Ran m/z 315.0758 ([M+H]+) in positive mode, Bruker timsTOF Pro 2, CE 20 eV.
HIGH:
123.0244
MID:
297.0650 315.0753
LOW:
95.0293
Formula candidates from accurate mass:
C14H10F4N2O2 (+2.2 ppm), C8H16Cl2N6O3 (+7.7 ppm), C20H8F2N2 (+9.5 ppm); 75 CHNOPSFCl formulas within 10 ppm
Top-ranked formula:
C14H10F4N2O2
What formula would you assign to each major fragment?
297.0650 C14H9F4N2O+; 123.0244 C7H4FO+; 95.0293 C6H4F+
Neutral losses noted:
H2O (water) to 297.0650
SMILES:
O=C(Nc1cccn(CC(F)(F)F)c1=O)c1ccc(F)cc1
Assigned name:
4-fluoro-N-[2-oxo-1-(2,2,2-trifluoroethyl)-1,2-dihydropyridin-3-yl]benzamide
